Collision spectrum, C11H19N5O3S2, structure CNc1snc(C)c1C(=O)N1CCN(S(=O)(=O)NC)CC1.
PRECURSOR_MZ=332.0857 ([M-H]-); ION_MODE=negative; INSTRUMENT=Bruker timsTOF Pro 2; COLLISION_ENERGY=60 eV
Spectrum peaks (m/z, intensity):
(70.984,12)
(79.030,7)
(98.007,14)
(111.056,30)
(112.010,66)
(122.048,27)
(127.034,100)
(138.997,39)
(147.056,7)
(164.083,9)
(166.099,56)
(169.044,12)
(176.083,13)
(177.079,15)
(184.055,14)
(239.098,26)
